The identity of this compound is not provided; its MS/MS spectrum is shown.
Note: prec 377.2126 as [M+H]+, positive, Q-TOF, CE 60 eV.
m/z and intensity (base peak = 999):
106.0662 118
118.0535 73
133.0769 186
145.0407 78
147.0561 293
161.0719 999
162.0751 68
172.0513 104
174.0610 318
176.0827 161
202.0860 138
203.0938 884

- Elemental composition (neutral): C18H28N6OS
- IHD? 8
- Substructure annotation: amide; aniline nitrogen; pyrazole
- Annotated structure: n12ncc(C(=O)NC(C)C)c1CC(CNc1nc(C(C)(C)C)ns1)CC2
